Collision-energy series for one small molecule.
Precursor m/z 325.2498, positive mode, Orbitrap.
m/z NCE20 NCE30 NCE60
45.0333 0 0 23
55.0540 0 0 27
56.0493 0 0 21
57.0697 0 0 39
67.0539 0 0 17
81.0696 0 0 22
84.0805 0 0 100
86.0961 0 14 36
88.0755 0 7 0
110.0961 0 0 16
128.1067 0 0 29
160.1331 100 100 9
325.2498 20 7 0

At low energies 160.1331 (C8H18NO2+) dominates the spectrum; 84.0805 (C5H10N+) does so at high energies.
{"adduct": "[M+H]+", "formula": "C18H32N2O3", "smiles": "COCC1CN(C(=O)NCC2(C3CCC3)CCC2)CC(C)(C)O1"}
